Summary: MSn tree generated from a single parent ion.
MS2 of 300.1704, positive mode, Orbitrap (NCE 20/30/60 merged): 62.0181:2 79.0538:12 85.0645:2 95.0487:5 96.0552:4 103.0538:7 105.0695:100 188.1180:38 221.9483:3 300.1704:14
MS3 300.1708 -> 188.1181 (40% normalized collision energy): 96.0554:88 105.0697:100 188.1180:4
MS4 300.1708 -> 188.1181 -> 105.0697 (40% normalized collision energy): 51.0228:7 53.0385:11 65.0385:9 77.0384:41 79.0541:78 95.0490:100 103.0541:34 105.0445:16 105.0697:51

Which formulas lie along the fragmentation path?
C17H22N3O2+ -(C6H8O2)-> C11H14N3+ -(C3H5N3)-> C8H9+
Which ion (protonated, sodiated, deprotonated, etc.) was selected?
[M+H]+
Formula:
C17H21N3O2
What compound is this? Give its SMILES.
c1(C)cccc(Cn2nccc2NC(=O)C2CCOCC2)c1
